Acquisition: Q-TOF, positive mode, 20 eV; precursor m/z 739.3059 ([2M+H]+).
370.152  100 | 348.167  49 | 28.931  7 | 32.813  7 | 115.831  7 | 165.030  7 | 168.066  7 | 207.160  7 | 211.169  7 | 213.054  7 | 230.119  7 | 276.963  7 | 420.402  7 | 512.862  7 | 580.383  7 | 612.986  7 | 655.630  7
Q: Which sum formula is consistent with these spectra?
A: C20H20FN3O3
Q: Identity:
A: 4-[1-(2-fluorophenyl)-5-methyl-1H-pyrazole-4-carbonyl]-3-(5-methylfuran-2-yl)morpholine
Q: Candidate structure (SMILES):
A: Cc1ccc(C2COCCN2C(=O)c2cnn(-c3ccccc3F)c2C)o1
